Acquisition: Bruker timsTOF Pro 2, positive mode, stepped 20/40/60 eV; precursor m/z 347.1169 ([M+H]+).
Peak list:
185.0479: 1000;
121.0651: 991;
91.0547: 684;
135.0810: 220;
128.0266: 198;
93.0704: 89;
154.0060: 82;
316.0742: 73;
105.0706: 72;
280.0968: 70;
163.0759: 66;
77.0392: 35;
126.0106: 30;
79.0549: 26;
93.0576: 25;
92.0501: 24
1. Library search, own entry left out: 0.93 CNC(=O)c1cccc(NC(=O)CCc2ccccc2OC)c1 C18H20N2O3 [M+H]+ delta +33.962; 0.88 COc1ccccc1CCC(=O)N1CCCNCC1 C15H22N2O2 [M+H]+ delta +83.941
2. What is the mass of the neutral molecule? 346.1084
3. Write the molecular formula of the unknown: C18H19ClN2O3
4. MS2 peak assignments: 185.0479 C8H10ClN2O+, 135.0810 C9H11O+, 128.0266 C6H7ClN+, 121.0651 C8H9O+, 91.0547 C7H7+
5. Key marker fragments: 91.0547 = benzyl/tropylium; 77.0392 = phenyl
6. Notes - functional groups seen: amide; methoxy; benzene ring; aryl chloride
7. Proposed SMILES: CNC(=O)c1ccc(Cl)c(NC(=O)CCc2ccccc2OC)c1
